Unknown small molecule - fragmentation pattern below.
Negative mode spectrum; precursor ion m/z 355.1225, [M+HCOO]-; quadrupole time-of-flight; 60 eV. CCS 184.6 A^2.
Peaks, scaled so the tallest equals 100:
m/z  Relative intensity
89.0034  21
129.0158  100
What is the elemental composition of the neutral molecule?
C14H16F2N4O2
Which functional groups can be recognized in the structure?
urea; benzene ring; pyrazole; aryl fluoride
Which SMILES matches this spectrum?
Cn1cc(CNC(=O)NCCOc2ccc(F)c(F)c2)cn1
